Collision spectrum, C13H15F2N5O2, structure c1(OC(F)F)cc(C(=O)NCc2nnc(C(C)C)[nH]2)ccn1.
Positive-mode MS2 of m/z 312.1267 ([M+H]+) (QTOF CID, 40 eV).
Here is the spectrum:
Mass | rel_int
244.120 | 78
189.048 | 33
172.022 | 820
167.094 | 67
161.072 | 51
144.026 | 389
142.098 | 46
124.088 | 1000
124.020 | 68
122.073 | 20
122.025 | 28
121.041 | 104
117.015 | 43
116.032 | 78
101.020 | 59
97.010 | 39
96.025 | 200
89.021 | 34
70.066 | 71
CCS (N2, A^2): 177.2
